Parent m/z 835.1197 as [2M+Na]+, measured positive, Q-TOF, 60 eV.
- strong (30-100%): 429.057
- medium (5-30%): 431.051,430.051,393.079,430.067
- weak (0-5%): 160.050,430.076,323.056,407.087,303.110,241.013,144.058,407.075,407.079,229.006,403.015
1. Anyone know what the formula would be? C18H18N2O5S2
2. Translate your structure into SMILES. CCOc1ccccc1OCC(=O)Nc1nc2ccc(S(C)(=O)=O)cc2s1
